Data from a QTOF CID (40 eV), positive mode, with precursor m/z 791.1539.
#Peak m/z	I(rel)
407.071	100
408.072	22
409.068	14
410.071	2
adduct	[2M+Na]+
formula	C16H20N2O5S2
